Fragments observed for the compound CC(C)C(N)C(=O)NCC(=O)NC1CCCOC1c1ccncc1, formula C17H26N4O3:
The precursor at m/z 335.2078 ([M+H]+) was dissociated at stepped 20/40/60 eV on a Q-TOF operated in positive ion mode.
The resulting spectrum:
high:
134.061 [C8H8NO+],162.092 [C10H12NO+]
mid:
106.066 [C7H8N+],335.209 [C17H27N4O3+]
low:
72.081 [C4H10N+],174.125 [C7H16N3O2+]
Collision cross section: 175.5
